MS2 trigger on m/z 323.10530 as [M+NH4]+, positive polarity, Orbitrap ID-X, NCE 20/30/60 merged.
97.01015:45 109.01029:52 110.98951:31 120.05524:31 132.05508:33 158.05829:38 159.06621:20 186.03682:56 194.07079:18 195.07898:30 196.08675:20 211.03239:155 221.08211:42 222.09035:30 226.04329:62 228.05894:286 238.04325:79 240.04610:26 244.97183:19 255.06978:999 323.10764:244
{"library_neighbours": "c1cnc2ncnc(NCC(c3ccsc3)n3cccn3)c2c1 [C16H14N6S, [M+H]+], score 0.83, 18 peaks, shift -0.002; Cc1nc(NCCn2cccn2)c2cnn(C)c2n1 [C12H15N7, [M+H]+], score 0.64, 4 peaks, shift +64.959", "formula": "C15H15NO4S", "precursor_ion": "C15H19N2O4S+", "fragments": "228.05894 C14H12OS+, 226.04329 C14H10OS+, 110.98951 C5H3OS+, 109.01029 C6H5S+, 97.01015 C5H5S+", "smiles": "O=C(NCC(O)c1sccc1C)c1ccc2c(c1)OCO2"}
